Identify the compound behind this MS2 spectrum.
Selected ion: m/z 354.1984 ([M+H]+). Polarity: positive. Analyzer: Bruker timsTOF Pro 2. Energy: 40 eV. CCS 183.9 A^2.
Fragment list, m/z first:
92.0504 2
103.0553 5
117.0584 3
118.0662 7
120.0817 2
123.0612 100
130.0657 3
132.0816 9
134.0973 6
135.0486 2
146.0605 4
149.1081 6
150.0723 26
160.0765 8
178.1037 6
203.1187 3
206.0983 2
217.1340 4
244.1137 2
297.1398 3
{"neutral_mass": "353.1903", "precursor_ion": "C21H25FN3O+", "fragments": "217.1340 C13H17N2O+; 178.1037 C11H13FN+; 160.0765 C10H10NO+; 150.0723 C9H9FN+; 123.0612 C8H8F+", "formula": "C21H24FN3O", "smiles": "Cc1ccc(F)cc1CNCC1CC(=O)N(C2CC2)C1c1cccnc1"}
